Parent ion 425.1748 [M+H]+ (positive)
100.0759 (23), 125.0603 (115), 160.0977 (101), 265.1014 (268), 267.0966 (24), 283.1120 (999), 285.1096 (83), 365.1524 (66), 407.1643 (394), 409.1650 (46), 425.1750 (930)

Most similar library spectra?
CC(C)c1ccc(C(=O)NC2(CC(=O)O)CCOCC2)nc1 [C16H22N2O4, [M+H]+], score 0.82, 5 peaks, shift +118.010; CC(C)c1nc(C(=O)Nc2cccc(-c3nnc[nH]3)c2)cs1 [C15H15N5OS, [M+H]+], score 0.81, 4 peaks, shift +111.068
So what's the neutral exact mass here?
424.1668
Empirical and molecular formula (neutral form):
C20H28N2O6S
Product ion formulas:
407.1643 C20H27N2O5S+, 283.1120 C13H19N2O3S+, 265.1014 C13H17N2O2S+, 160.0977 C7H14NO3+, 125.0603 C7H9O2+
Determine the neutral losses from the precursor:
H2O (water) to 407.1643
Structure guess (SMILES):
O=C(O)CC1(NC(=O)Cc2ccc(S(=O)(=O)N3CCCCC3)cc2)CCOCC1
MS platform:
Bruker timsTOF Pro 2
CE:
20 eV
CCS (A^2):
194.8
